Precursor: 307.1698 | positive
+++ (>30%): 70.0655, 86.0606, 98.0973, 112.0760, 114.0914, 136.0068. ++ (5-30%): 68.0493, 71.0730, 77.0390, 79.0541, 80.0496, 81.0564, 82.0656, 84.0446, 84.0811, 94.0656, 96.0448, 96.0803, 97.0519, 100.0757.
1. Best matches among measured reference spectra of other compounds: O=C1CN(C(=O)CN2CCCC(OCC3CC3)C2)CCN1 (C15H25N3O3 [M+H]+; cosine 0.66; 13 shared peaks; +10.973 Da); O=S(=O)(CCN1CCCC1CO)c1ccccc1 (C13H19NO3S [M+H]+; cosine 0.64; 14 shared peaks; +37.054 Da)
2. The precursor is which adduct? [M+H]+
3. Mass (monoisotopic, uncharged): 306.1613
4. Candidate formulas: C21H22O2 (+1.8 ppm), C13H26N2O4S (+3.9 ppm), C18H26O2S (-9.2 ppm); 23 CHNOPSFCl formulas within 10 ppm
5. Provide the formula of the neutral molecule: C13H26N2O4S
6. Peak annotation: 136.0068 C3H6NO3S+; 114.0914 C6H12NO+; 112.0760 C6H10NO+
7. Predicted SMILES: C1C(C(C)C)OCCN1S(=O)(=O)N1CC(C)OC(C)C1
8. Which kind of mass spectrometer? Bruker timsTOF Pro 2
9. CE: 60 eV
